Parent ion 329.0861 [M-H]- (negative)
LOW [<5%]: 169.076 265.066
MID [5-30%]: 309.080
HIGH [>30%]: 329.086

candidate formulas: C18H16ClFN2O (-0.4 ppm), C11H15F5N4S (-1.2 ppm), C19H14N4S (-1.6 ppm), C8H19FN6O3S2 (-3.1 ppm), C9H23N4O3PS2 (-4.7 ppm); 36 CHNOPSFCl formulas within 5 ppm
formula: C18H16ClFN2O
precursor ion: C18H15ClFN2O-
groups: amide, benzene ring, indole, aryl fluoride, aryl chloride
name: N-[(3-CHLORO-4-FLUOROPHENYL)METHYL]-3-(1H-INDOL-5-YL)PROPANAMIDE
smiles: O=C(CCc1ccc2[nH]ccc2c1)NCc1ccc(F)c(Cl)c1
instrument: Orbitrap ID-X
collision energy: NCE 20
